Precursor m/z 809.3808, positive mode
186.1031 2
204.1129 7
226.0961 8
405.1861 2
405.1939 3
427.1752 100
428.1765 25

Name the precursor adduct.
[2M+H]+
Which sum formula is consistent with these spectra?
C23H24N4O3
Assign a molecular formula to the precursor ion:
C46H49N8O6+
Top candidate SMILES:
CC(CNC(=O)c1ccccc1)c1noc(C2CCN(Cc3ccccc3)C2=O)n1
Proper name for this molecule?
N-{2-[5-(1-benzyl-2-oxopyrrolidin-3-yl)-1,2,4-oxadiazol-3-yl]propyl}benzamide
Which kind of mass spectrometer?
Bruker timsTOF Pro 2
Which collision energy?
60 eV
Collision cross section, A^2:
271.6
